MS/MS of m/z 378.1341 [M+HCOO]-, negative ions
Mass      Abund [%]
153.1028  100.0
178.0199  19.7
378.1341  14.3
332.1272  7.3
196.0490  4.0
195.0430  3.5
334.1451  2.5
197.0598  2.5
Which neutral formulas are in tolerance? C16H20ClN5O (+0.8 ppm), C16H28ClNS2 (+2.2 ppm), C13H23F4NO2S (-8.0 ppm); 55 CHNOPSFCl formulas within 10 ppm
What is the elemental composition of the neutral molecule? C16H20ClN5O
Can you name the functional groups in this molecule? urea; pyrazole; pyrimidine; aryl chloride
Report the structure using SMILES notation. CC1CC=CCC1NC(=O)NCCc1cnc2c(Cl)cnn2c1
Which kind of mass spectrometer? Bruker timsTOF Pro 2
CE: 20 eV
CCS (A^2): 187.5
